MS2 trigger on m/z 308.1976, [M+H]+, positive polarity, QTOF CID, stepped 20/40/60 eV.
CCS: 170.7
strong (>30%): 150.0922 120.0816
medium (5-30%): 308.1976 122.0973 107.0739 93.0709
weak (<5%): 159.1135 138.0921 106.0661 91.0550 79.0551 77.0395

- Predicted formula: C16H25N3O3
- Please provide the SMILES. COc1nc(C)cc(C)c1CN1CCCC(O)(CC(N)=O)C1
